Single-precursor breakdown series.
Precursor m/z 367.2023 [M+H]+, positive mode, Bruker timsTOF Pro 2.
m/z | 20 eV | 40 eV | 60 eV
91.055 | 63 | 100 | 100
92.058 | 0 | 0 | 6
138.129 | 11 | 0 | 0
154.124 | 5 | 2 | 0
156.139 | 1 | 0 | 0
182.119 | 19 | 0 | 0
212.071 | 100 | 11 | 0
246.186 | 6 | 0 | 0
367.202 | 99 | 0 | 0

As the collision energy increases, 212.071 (C13H10NO2+) gives way to 91.055 (C7H7+) as the dominant ion.
FRAGMENTS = 212.071 C13H10NO2+, 182.119 C10H16NO2+, 138.129 C9H16N+, 91.055 C7H7+
FORMULA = C22H26N2O3
SMILES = C1CC(C2CCCO2)CCN1C(=O)c1ccc(OCc2ccccc2)nc1
